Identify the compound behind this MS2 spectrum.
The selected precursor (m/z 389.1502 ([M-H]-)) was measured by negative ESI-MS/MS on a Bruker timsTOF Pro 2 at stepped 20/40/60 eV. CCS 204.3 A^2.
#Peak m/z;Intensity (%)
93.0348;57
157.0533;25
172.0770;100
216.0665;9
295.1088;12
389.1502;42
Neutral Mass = 390.1580
Precursor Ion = C23H21N2O4-
Formula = C23H22N2O4
Rdbe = 14
Smiles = CC(NC(=O)c1occc1COc1ccccc1)c1ccc2c(c1)CC(=O)N2C
